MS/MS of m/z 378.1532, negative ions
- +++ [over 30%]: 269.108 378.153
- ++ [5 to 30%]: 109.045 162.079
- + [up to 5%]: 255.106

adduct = [M-H]-
neutral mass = 379.1609
candidate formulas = C21H19F2N5 (-1.0 ppm), C9H27Cl2N9O3 (-2.4 ppm), C17H31Cl2N3S (-2.9 ppm), C14H24F2N5O3P (+5.3 ppm), C17H30ClNO4S (+5.5 ppm); 80 CHNOPSFCl formulas within 10 ppm
formula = C21H19F2N5
groups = benzene ring; pyrazole; pyrimidine; aryl fluoride
smiles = Cc1nc(NC(Cc2cccc(F)c2)c2cccc(F)c2)c2cnn(C)c2n1
instrument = Bruker timsTOF Pro 2
collision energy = stepped 20/40/60 eV
ccs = 201.2
